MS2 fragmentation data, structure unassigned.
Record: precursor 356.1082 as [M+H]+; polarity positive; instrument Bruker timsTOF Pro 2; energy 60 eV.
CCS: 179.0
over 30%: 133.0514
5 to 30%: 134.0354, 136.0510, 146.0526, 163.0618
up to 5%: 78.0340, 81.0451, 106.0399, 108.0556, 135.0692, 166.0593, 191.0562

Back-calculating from [M+H]+, 356.1082 - 1.0073 yields a neutral mass of 355.1009 Da.
Mass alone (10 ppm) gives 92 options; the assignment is C13H12F3N7O2, error +1.3 ppm, RDBE 10.
Formulas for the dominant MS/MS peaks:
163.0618 C7H7N4O+, loss of C6H6F3N3O
146.0526 C5H6F2N3+, loss of C8H7FN4O2
136.0510 C6H6N3O+, loss of C7H7F3N4O
134.0354 C6H4N3O+, loss of C7H9F3N4O
133.0514 C6H5N4+, loss of C7H8F3N3O2
Observed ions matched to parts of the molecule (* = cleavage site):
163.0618 *Cn1cnc2c(cnn2C)c1=O
136.0510 *CC(=O)Nc1cc(*)nn1C
134.0354 *CC(=O)Nc1cc(*)nn1C
What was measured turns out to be Cn1nc(C(F)(F)F)cc1NC(=O)Cn1cnc2c(cnn2C)c1=O, i.e. C13H12F3N7O2.
